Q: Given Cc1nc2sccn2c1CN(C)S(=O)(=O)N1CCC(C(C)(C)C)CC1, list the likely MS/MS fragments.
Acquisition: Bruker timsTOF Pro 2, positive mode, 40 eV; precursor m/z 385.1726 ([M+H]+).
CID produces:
peak(139.033, 4) peak(140.144, 4) peak(151.033, 24) peak(152.041, 88) peak(166.045, 9) peak(180.060, 36) peak(247.149, 12) peak(385.174, 100)
CCS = 194.9
